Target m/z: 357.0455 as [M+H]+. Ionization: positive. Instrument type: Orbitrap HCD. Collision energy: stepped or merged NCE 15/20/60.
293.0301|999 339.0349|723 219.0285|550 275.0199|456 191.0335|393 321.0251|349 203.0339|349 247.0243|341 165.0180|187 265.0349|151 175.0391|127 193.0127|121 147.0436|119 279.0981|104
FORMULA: C14H12O11
GROUPS: carboxylic acid; lactone; phenol; benzene ring
NAME: (2R)-2-[(3S)-3-carboxy-5,6,7-trihydroxy-1-oxo-3,4-dihydro-1H-2-benzopyran-4-yl]butanedioic acid
SMILES: O=C(O)CC(C(=O)O)C1c2c(cc(O)c(O)c2O)C(=O)OC1C(=O)O
